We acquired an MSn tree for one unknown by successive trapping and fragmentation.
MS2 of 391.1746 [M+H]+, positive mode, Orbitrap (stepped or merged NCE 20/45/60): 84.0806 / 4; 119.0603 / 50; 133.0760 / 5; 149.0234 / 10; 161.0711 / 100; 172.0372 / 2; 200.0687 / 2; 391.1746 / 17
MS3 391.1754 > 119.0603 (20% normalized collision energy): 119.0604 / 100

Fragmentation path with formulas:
C20H22F3N4O+ -(C13H15F3N2O)-> C7H7N2+
{"formula": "C20H21F3N4O", "smiles": "O=c1[nH]c2ccccc2n1CCN1CCN(c2cccc(C(F)(F)F)c2)CC1", "name": "Flibanserin"}
